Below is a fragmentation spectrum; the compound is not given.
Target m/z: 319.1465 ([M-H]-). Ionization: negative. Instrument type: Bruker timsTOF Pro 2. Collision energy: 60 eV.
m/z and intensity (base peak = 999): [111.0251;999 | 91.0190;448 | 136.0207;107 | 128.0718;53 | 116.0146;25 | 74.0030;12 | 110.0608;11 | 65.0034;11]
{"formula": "C17H21FN2O3", "groups": "amide, phenol, benzene ring, aryl fluoride", "smiles": "O=C(NC1(C(=O)NCC2CC2)CCCC1)c1c(O)cccc1F", "name": "N-{1-[(cyclopropylmethyl)carbamoyl]cyclopentyl}-2-fluoro-6-hydroxybenzamide"}
